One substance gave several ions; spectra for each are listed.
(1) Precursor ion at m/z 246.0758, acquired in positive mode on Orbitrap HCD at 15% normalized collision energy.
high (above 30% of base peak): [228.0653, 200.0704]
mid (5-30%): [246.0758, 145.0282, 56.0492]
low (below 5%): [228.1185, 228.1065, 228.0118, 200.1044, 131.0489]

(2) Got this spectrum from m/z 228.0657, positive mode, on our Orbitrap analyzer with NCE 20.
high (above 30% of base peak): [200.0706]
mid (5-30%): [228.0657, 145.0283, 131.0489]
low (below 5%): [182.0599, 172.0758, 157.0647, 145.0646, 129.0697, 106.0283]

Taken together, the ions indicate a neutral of 245.0685 from 246.0758 as [M+H]+; 245.0690 from 228.0657 as [M+H-H2O]+.
Formula: C13H11NO4
Fragments: from the [M+H-H2O]+ precursor, 200.0706 C12H10NO2+; 145.0283 C9H5O2+
Smiles: O=C(NC1(C(=O)O)CC1)c1cc2ccccc2o1
